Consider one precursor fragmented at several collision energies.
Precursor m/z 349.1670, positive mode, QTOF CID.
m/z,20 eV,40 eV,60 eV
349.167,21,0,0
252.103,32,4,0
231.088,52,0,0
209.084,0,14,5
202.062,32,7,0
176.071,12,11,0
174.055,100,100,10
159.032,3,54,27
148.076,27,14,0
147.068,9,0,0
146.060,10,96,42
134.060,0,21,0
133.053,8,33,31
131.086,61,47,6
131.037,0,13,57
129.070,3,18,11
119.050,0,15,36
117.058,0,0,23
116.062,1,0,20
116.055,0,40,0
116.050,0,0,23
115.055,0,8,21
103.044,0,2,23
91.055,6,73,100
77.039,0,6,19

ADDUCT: [M+H]+
FORMULA: C20H20N4O2
SMILES: COc1cccc(-n2cc(C(=O)N3CCC3Cc3ccccc3)nn2)c1
